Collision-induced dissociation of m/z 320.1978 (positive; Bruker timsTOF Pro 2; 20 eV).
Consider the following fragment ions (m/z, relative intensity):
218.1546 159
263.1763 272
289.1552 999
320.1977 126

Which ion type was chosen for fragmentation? [M+H]+
Which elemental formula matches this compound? C17H25N3O3
Key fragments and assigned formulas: 289.1552 C16H21N2O3+; 263.1763 C15H23N2O2+; 218.1546 C14H20NO+
What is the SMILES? CNC(=O)NC(=O)CN1CCCC(Cc2ccccc2OC)C1
Title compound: 1-(2-{3-[(2-methoxyphenyl)methyl]piperidin-1-yl}acetyl)-3-methylurea
